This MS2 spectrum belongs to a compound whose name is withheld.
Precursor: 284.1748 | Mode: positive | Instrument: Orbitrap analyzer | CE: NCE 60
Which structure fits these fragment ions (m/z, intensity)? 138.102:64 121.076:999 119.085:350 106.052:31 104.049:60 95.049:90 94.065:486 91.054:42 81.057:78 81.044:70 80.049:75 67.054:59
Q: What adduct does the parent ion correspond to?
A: [M+H]+
Q: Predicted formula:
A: C17H21N3O
Q: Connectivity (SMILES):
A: CCc1cccc(CC(=O)NC2CCc3[nH]ncc3C2)c1
